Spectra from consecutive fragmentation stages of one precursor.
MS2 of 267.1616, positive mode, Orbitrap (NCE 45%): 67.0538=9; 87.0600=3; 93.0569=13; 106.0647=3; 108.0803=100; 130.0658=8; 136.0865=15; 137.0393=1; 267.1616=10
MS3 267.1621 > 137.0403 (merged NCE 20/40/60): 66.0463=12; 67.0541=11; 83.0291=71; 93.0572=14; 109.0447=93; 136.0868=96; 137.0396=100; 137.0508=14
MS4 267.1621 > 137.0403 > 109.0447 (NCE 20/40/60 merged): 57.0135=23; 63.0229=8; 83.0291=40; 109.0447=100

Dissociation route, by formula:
C13H20FN4O+ -(C5H14N4)-> C8H6FO+ -(CO)-> C7H6F+
ADDUCT: [M+H]+
FORMULA: C13H19FN4O
SMILES: Cn1nnc2c1CC(C(=O)N1CCCC1CF)CC2
